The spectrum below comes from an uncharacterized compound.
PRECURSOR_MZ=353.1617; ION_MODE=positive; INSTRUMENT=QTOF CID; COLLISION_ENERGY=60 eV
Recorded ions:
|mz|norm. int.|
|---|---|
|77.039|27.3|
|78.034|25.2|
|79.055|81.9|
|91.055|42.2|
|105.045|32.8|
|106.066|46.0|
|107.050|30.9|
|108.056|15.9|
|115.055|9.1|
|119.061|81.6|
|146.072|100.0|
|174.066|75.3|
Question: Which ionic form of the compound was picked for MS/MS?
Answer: [M+H]+
Question: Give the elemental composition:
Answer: C19H20N4O3
Question: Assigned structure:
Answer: Cc1cc2ncc(C(=O)NC(c3ccccc3)C(C)C(=O)O)c(C)n2n1
